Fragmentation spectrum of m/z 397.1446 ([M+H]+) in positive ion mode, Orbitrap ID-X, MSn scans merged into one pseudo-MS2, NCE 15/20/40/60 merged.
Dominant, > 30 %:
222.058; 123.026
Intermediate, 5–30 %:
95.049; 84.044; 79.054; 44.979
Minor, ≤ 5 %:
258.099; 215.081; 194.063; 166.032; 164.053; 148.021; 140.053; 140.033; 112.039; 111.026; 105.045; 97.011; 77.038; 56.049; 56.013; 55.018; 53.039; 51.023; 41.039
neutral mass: 396.1368
formula: C19H20N6O2S
smiles: Cn1nnnc1-c1cccc(NC(=O)CCC(=O)N2CCc3sccc3C2)c1
